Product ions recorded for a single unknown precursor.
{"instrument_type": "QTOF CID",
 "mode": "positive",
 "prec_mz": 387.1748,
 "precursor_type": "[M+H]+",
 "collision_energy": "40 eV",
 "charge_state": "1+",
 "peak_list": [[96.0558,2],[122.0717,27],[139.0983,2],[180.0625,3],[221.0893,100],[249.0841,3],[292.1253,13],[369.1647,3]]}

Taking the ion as [M+H]+, the neutral mass is 387.1748 - 1.0073 = 386.1675 Da.
10 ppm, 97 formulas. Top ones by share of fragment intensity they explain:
C16H21F3N6O2 -0.7 ppm, 100%
C14H26N8OS2 +1.1 ppm, 100%
C19H20F2N6O +2.2 ppm, 100%
C13H22N8O6 +3.3 ppm, 100%
C17H26N2O8 -3.6 ppm, 100%
C13H22N8O6 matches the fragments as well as C19H20F2N6O; still, the formula is C19H20F2N6O (+2.2 ppm, RDBE 12).
Main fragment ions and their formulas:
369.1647 C19H19F2N6+, loss of water (H2O)
292.1253 C15H16F2N3O+, loss of C4H5N3
249.0841 C13H11F2N2O+, loss of C6H10N4
221.0893 C12H11F2N2+, loss of C7H10N4O
122.0717 C6H8N3+, loss of C13H13F2N3O
Answer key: 2-[1-(2,4-difluorophenyl)-3,5-dimethyl-1H-pyrazol-4-yl]-N-{2-[(pyrimidin-2-yl)amino]ethyl}acetamide (C19H20F2N6O); SMILES Cc1nn(-c2ccc(F)cc2F)c(C)c1CC(=O)NCCNc1ncccn1
